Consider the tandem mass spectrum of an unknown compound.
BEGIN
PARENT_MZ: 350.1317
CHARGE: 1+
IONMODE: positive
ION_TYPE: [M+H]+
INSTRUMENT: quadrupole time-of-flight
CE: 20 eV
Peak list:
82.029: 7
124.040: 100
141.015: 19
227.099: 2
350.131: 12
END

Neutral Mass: 349.1238
Precursor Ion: C17H18F2N3O3+
Fragments: 141.015 C7H3F2O+; 124.040 C6H6NO2+; 82.029 C4H4NO+
Formula: C17H17F2N3O3
Rdbe: 10
Groups: amide; benzene ring; piperazine; aryl fluoride
Name: 1-(2,4-difluorobenzoyl)-4-(3,5-dimethyl-1,2-oxazole-4-carbonyl)piperazine
Smiles: C1CN(C(=O)c2c(C)noc2C)CCN1C(=O)c1ccc(F)cc1F
